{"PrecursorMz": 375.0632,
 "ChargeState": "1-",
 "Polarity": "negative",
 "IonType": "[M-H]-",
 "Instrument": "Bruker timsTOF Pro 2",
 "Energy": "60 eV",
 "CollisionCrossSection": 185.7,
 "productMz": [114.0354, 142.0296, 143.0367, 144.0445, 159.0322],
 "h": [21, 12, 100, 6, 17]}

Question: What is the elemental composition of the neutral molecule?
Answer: C18H14F2N2O3S
Question: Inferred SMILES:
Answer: O=c1ccc2cc(S(=O)(=O)N3CCc4c(F)cc(F)cc4C3)ccc2[nH]1
